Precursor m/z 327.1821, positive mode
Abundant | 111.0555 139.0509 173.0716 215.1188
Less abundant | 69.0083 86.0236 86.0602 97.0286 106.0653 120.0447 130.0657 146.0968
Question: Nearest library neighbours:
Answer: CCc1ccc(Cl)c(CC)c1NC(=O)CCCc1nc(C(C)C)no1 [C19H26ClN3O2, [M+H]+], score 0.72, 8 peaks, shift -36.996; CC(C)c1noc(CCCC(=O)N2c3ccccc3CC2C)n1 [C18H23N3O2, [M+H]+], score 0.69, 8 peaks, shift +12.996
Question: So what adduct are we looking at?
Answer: [M+H]+
Question: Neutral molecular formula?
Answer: C18H22N4O2
Question: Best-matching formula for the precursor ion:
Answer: C18H23N4O2+
Question: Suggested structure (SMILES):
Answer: CC(C)c1noc(CCCC(=O)N(CCC#N)c2ccccc2)n1
Question: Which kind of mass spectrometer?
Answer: Bruker timsTOF Pro 2
Question: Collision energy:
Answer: 40 eV
Question: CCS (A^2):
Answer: 174.7
